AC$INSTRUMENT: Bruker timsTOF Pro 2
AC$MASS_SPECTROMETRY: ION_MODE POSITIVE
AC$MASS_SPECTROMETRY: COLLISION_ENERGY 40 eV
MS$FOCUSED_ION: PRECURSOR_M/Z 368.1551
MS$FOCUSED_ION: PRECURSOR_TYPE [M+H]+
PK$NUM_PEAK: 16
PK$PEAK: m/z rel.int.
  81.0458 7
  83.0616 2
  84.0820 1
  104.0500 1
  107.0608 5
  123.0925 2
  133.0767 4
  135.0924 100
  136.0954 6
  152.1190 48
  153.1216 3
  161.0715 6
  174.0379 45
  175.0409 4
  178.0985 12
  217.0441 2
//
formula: C19H21N5OS
name: N-[(2-phenyl-1,3-thiazol-4-yl)methyl]-2-(1H-pyrazol-3-yl)piperidine-1-carboxamide
smiles: c1cccc(-c2nc(CNC(=O)N3CCCCC3c3cc[nH]n3)cs2)c1
